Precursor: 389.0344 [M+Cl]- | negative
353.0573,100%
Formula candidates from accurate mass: C15H16Cl2N4O2 (-0.1 ppm), C9H21F2N2O4PS2 (+0.4 ppm), C9H13F2N6O5P (-0.9 ppm), C9H16ClF4N4O2P (+4.1 ppm), C18H14ClF3O2 (+4.4 ppm); 70 CHNOPSFCl formulas within 5 ppm. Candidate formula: C15H16Cl2N4O2. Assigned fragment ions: 353.0573 C15H15Cl2N4O2-. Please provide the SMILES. NC(=O)C1(CNc2cnc3cc(Cl)c(Cl)cc3n2)CCOCC1. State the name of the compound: 4-{[(6,7-dichloroquinoxalin-2-yl)amino]methyl}oxane-4-carboxamide. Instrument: Orbitrap ID-X. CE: NCE 15%.
